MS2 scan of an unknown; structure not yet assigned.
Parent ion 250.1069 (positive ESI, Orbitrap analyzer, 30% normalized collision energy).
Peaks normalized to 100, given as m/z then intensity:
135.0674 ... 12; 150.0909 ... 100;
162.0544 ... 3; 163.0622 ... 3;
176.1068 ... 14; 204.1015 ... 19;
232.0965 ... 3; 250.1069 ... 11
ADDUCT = [M+H]+
FORMULA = C13H15NO4
SMILES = C1C(=O)N(c2cc(C)ccc2OC)CC1C(=O)O
